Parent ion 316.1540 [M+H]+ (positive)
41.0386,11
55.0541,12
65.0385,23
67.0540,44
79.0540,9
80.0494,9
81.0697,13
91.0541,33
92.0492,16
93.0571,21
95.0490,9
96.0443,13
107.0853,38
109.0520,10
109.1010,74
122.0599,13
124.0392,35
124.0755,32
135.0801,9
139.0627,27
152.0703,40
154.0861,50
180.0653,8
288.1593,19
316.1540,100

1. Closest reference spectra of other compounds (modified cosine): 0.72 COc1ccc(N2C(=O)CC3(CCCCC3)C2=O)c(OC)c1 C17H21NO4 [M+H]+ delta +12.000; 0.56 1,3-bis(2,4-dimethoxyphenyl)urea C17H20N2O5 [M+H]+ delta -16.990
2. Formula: C18H21NO4
3. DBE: 9
4. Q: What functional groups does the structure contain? imide; methoxy; benzene ring
5. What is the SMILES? COc1ccc(N2C(=O)C3CC(C)=C(C)CC3C2=O)c(OC)c1
6. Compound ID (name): 2-(2,4-dimethoxyphenyl)-5,6-dimethyl-3a,4,7,7a-tetrahydro-1H-isoindole-1,3(2H)-dione
7. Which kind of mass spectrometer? Orbitrap ID-X, MSn scans merged into one pseudo-MS2
8. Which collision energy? NCE 20/30/40/60 merged
